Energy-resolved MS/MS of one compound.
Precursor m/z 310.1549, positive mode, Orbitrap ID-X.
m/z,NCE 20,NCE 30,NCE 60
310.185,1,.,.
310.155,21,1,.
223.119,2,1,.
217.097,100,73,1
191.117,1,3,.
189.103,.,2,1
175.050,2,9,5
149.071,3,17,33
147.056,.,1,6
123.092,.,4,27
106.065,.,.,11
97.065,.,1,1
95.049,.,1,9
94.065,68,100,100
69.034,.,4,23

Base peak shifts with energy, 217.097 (C12H13N2O2+) first, then 94.065 (C6H8N+) at the top of the ramp.
Ion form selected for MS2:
[M+H]+
Formula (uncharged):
C18H19N3O2
Molecule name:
N-{3-[(anilinocarbonyl)amino]-2-methylphenyl}cyclopropanecarboxamide
Propose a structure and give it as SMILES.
Cc1c(NC(=O)Nc2ccccc2)cccc1NC(=O)C1CC1
